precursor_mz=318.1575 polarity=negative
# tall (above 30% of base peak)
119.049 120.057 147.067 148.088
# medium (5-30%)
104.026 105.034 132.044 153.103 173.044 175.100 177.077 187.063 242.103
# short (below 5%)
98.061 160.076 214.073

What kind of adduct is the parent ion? [M-H]-
Formula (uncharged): C15H21N5O3
Candidate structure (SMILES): CCCN(CC(=O)O)C(=O)c1cn(C)nc1-c1cnn(CC)c1
MS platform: Bruker timsTOF Pro 2
Which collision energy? 40 eV
CCS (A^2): 184.7
